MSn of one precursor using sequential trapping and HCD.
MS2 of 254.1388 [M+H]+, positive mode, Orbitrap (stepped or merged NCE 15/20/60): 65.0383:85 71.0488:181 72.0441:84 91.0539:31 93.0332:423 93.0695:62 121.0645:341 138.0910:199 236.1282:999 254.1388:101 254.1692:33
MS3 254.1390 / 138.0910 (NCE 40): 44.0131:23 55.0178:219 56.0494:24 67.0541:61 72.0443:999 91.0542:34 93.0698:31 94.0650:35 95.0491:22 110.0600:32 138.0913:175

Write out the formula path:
C13H20NO4+, minus C5H8O3 gives C8H12NO+
- Give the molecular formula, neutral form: C13H19NO4
- Top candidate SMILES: C1COC(C(=O)NC2C3CCC(C3)C2C(=O)O)C1
